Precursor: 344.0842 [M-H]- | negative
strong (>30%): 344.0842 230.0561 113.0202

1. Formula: C17H13F2N3O3
2. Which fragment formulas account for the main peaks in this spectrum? 230.0561 C11H8N3O3-, 113.0202 C6H3F2-
3. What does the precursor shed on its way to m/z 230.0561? C6H4F2
4. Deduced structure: c1cc(F)c(C(=O)Nc2ccn3ncc(C(=O)OCC)c3c2)c(F)c1
5. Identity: ethyl 5-(2,6-difluorobenzamido)pyrazolo[1,5-a]pyridine-3-carboxylate
6. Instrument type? Orbitrap ID-X
7. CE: NCE 20%
